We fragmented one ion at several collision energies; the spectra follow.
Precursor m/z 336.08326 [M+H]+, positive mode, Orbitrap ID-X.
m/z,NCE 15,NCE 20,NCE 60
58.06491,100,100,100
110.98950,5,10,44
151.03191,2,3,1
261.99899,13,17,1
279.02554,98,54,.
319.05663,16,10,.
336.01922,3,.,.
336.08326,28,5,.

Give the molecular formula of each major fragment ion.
319.05663 C15H15N2O2S2+; 279.02554 C12H11N2O2S2+; 261.99899 C12H8NO2S2+; 110.98950 C5H3OS+; 58.06491 C3H8N+
Candidate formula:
C15H17N3O2S2
Please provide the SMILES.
CCN1CCc2c(sc(NC(=O)c3cccs3)c2C(N)=O)C1
